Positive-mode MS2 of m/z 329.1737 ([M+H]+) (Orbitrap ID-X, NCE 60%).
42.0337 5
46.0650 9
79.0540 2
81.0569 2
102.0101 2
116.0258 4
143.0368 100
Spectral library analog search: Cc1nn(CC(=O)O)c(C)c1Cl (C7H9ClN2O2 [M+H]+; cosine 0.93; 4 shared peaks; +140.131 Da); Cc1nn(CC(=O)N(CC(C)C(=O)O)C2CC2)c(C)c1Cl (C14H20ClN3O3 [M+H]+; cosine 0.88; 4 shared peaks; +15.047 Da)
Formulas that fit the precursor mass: C15H25ClN4O2 (-0.5 ppm), C15H24F4O3 (+0.8 ppm), C10H26Cl2N8 (+2.1 ppm), C13H29FN2O2S2 (+3.0 ppm); 19 CHNOPSFCl formulas within 5 ppm
Predicted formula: C15H25ClN4O2
SMILES: Cc1nn(CC(=O)NC(CC(C)C)C(=O)N(C)C)c(C)c1Cl
